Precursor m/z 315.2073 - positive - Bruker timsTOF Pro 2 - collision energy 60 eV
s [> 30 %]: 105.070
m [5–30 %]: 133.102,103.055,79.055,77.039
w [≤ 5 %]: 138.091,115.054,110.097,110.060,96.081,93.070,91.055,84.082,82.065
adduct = [M+H]+
candidate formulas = C12H26N8S (-0.3 ppm), C11H28ClFN6O (+1.0 ppm), C19H26N2O2 (+1.9 ppm), C17H31O3P (-3.4 ppm), C16H30ClF3 (+3.9 ppm); 18 CHNOPSFCl formulas within 10 ppm
formula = C19H26N2O2
precursor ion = C19H27N2O2+
fragments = 105.070 C8H9+; 103.055 C8H7+; 79.055 C6H7+
diagnostic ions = 77.039 = phenyl
smiles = Cc1ccccc1C(C)(C)C(=O)NC1CCC(=O)NC12CCC2
